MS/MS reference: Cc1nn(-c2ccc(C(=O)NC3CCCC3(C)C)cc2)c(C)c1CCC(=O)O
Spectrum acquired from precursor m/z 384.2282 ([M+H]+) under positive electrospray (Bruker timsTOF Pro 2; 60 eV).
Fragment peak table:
228.1140 100 C13H14N3O+
324.2081 92 C20H26N3O+
185.1077 62 C12H13N2+
184.1003 56 C12H12N2+
144.0812 49 C10H10N+
244.1214 15 C14H16N2O2+
143.0738 11 C10H9N+
CCS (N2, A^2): 208.7
